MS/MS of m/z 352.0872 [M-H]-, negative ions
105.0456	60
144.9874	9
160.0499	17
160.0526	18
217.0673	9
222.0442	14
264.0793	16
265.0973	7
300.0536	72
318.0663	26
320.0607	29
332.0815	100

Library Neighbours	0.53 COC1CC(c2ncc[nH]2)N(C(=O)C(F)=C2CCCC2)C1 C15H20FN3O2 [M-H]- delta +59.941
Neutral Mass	353.0942
Formula	C16H17ClFN3O3
Fragments	332.0815 C16H15ClN3O3-; 318.0663 C15H13ClN3O3-; 300.0536 C15H11ClN3O2-; 144.9874 C6H3ClFO-; 105.0456 C6H5N2-
Smiles	COc1cc(Cl)c(F)c(C(=O)N2CC(OC)CC2c2ncc[nH]2)c1
Instrument	Bruker timsTOF Pro 2
Collision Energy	20/40/60 eV combined
Ccs	176.0
